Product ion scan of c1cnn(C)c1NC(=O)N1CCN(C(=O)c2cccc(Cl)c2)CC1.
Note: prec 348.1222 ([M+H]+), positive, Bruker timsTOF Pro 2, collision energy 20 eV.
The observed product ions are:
+++ (> 30 %) | 124.0510 [C5H6N3O+] / 225.0793 [C11H14ClN2O+]
++ (5–30 %) | 138.9948 [C7H4ClO+] / 348.1221 [C16H19ClN5O2+]
+ (≤ 5 %) | 182.0372 [C9H9ClNO+] / 251.0580 [C12H12ClN2O2+]
Ion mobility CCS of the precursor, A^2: 177.1
